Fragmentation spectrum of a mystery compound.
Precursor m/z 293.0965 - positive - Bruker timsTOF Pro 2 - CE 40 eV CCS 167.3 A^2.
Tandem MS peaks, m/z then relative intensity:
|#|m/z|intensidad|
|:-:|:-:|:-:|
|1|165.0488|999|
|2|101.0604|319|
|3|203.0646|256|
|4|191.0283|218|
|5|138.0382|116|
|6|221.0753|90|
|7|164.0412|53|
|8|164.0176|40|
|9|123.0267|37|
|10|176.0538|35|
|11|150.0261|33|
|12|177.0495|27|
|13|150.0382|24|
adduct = [M+H]+
formula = C14H16N2O3S
smiles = Cc1ccc2nc(NC(=O)C3OCCOC3C)sc2c1
